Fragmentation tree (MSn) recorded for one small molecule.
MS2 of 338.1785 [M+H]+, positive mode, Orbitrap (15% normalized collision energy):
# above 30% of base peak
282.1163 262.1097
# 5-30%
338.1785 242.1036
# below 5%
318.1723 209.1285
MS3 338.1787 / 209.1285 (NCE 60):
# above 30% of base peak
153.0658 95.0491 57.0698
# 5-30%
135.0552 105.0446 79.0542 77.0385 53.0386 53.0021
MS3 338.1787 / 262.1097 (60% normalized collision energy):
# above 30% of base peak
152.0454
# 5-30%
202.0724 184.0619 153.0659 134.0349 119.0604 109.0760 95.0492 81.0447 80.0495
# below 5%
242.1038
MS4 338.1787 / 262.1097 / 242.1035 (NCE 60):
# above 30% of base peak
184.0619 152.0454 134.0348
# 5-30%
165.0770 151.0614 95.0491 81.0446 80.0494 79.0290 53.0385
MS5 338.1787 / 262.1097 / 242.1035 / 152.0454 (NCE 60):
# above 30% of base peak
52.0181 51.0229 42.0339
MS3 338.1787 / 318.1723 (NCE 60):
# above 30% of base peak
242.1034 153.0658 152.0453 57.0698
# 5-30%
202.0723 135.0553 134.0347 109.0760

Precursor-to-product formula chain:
C16H22F2N5O+, minus C4H9F gives C12H13FN5O+, minus FH gives C12H12N5O+
C16H22F2N5O+, minus FH gives C16H21FN5O+
- Best-fit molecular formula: C16H21F2N5O
- Elucidated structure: Cc1[nH]nc(C(F)F)c1NC(=O)c1cc(C2CC2)n(C(C)(C)C)n1
